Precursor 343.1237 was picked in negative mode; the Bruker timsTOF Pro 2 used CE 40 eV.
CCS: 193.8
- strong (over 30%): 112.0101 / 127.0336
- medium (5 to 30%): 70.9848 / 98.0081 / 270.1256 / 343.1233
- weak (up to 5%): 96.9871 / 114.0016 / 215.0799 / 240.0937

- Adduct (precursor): [M-H]-
- Neutral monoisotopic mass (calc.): 344.1307
- Molecular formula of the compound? C17H20N4O2S
- Which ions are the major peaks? 127.0336 C5H7N2S-; 112.0101 C4H4N2S-; 98.0081 C4H4NS-
- SMILES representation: CNc1snc(C)c1C(=O)NCc1ccc(N2CCCC2=O)cc1
